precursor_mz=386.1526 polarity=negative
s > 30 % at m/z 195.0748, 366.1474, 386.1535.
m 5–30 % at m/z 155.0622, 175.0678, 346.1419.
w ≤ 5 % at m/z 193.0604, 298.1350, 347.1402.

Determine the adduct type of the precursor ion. [M-H]-. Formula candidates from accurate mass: C13H30N3O6PS (+1.5 ppm), C18H24F3N3OS (+1.7 ppm), C15H31ClNO6P (+5.5 ppm), C18H30NO4PS (-8.9 ppm); 98 CHNOPSFCl formulas within 10 ppm. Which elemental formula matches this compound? C18H24F3N3OS. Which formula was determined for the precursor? C18H23F3N3OS-. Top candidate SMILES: CSC1CCCC(NC(=O)C2CCc3nc(C)nc(C(F)(F)F)c3C2)C1. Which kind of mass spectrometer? Bruker timsTOF Pro 2. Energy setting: 20/40/60 eV combined. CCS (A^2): 178.6.
